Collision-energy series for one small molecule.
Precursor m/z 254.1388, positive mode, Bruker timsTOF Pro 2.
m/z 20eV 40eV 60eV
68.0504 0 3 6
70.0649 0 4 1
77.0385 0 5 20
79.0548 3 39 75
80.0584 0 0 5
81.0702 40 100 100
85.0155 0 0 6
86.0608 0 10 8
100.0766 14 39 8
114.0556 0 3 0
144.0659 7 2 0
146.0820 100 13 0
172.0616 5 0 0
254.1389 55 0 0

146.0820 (C6H12NO3+) dominates at low energy and 81.0702 (C6H9+) at high energy.
1. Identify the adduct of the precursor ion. [M+H]+
2. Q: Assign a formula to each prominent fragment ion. 146.0820 C6H12NO3+; 100.0766 C5H10NO+; 81.0702 C6H9+; 79.0548 C6H7+; 77.0385 C6H5+
3. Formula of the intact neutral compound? C13H19NO4
4. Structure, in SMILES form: COC1(C(=O)O)CCN(C(=O)C2CC3CC3C2)C1
